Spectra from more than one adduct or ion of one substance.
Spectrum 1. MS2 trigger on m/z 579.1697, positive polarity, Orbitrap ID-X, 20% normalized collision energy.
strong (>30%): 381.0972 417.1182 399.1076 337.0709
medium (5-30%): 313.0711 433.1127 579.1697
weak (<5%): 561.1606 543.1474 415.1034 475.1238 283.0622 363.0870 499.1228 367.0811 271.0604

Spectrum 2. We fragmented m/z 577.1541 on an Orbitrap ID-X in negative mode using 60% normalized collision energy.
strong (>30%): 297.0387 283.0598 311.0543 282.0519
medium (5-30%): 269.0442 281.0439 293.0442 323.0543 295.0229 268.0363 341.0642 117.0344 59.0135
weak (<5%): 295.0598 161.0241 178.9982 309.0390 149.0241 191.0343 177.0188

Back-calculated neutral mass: 578.1624 from 579.1697 as [M+H]+, 578.1614 from 577.1541 as [M-H]-.
Formula	C27H30O14
Fragments	from the [M-H]- precursor, 311.0543 C17H11O6-; 297.0387 C16H9O6-; 283.0598 C16H11O5-; 282.0519 C16H10O5-; 269.0442 C15H9O5-
Class	Flavonoid glycosides
Smiles	CC1OC(Oc2cc(O)c3c(=O)cc(-c4ccc(O)cc4)oc3c2C2OC(CO)C(O)C(O)C2O)C(O)C(O)C1O
